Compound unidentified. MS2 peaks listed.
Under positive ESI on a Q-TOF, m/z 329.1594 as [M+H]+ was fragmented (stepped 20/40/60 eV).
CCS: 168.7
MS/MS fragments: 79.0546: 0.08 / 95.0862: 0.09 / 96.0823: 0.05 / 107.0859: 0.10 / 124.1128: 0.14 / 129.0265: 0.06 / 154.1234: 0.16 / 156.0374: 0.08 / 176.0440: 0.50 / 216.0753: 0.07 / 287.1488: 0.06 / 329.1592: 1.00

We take [M+H]+, so the intact neutral weighs 329.1594 - 1.0073 = 328.1521 Da.
Tolerance 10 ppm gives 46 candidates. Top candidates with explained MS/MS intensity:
C15H19F3N4O +3.1 ppm, 100%
C13H16N10O +3.9 ppm, 100%
C13H24N6S2 +5.3 ppm, 100%
C18H18F2N4 +6.6 ppm, 100%
C12H20N6O5 +7.9 ppm, 96%
Coverage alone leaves C15H19F3N4O and C13H16N10O tied. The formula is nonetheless C15H19F3N4O (+3.1 ppm, RDBE 7).
So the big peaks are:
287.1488 C13H18F3N4+, loss of ketene (C2H2O)
216.0753 C9H9F3N3+, loss of C6H11NO
176.0440 C6H5F3N3+, loss of C9H15NO
154.1234 C9H16NO+, loss of C6H4F3N3
124.1128 C8H14N+, loss of C7H6F3N3O
107.0859 C8H11+, loss of C7H9F3N4O
96.0823 C6H10N+, loss of C9H10F3N3O
95.0862 C7H11+, loss of C8H9F3N4O
79.0546 C6H7+, loss of C9H13F3N4O
Annotation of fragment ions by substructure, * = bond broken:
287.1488 *N1CCCC1C1CCCN1c1nccc(C(F)(F)F)n1
216.0753 *C1CCCN1c1nccc(C(F)(F)F)n1
176.0440 *CN(*)c1nccc(C(F)(F)F)n1
154.1234 *CCC(*)C1CCCN1C(C)=O
What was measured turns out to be CC(=O)N1CCCC1C1CCCN1c1nccc(C(F)(F)F)n1, i.e. C15H19F3N4O.
